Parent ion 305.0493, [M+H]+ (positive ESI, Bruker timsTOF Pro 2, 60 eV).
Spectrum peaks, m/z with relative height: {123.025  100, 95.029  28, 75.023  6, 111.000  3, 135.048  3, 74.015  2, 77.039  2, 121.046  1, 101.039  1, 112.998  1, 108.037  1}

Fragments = 111.000 C6H4Cl+, 95.029 C6H4F+, 75.023 C6H3+
Formula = C15H10ClFN2O2
Rdbe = 11
Smiles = n1nc(COc2ccccc2Cl)oc1-c1ccccc1F
